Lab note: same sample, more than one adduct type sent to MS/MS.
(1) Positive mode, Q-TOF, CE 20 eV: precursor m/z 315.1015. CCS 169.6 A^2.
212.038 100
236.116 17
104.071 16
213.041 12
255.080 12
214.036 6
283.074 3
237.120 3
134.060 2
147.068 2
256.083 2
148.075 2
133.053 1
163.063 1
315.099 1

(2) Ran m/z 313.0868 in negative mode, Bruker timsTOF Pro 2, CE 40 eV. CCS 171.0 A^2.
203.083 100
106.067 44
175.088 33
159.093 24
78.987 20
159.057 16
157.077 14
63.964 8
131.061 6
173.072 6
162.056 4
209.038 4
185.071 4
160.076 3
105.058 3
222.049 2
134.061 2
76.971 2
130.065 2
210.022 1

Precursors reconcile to 314.0942 from 315.1015 as [M+H]+; 314.0941 from 313.0868 as [M-H]-.
Formula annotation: C13H18N2O5S. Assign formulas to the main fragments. from the [M+H]+ precursor, 283.074 C12H15N2O4S+; 255.080 C11H15N2O3S+; 236.116 C12H16N2O3+; 212.038 C9H10NO3S+; 104.071 C4H10NO2+. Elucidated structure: COC(=O)C(C)NC(=O)c1cc(C)ccc1NS(C)(=O)=O.
